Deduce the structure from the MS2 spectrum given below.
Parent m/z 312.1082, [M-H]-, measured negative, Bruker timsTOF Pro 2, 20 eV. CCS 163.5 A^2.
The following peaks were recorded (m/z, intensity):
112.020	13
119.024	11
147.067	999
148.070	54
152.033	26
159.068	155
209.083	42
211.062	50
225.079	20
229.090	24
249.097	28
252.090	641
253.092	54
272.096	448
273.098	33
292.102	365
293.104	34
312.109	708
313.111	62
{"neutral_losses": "FH (hydrogen fluoride) to 292.102", "formula": "C13H14F3N5O", "smiles": "Cc1nnc(N2CC(C(N)=O)C(C(F)(F)F)C2)c(C#N)c1C", "name": "(3S,4S)-1-(4-cyano-5,6-dimethylpyridazin-3-yl)-4-(trifluoromethyl)pyrrolidine-3-carboxamide"}
